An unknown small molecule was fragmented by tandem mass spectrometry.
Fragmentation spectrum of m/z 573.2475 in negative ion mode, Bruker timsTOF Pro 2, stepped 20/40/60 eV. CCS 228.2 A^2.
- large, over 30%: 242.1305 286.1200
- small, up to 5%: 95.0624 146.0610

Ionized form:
[2M-H]-
Neutral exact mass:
287.1270
Fragment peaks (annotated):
286.1200 C15H16N3O3-, 242.1305 C14H16N3O-, 146.0610 C9H8NO-
What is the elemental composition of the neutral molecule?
C15H17N3O3
RDBE:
9
List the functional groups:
carboxylic acid, amide, benzene ring, pyrazole
In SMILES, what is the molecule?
Cc1cc(C(=O)Nc2cccc(C(C)C(=O)O)c2)n(C)n1
